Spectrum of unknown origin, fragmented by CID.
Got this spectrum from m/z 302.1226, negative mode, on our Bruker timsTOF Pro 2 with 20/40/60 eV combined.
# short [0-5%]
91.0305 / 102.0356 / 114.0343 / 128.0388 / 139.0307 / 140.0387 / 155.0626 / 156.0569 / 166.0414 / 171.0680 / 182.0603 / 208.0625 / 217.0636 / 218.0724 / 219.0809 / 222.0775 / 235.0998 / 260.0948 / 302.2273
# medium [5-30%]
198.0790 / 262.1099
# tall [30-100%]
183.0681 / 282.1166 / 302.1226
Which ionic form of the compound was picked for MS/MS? [M-H]-. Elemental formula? C15H15F2N5. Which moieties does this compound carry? aniline nitrogen, benzene ring. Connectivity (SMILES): Cc1nnc2c3ccccc3c(NC3CCC(F)(F)C3)nn12.
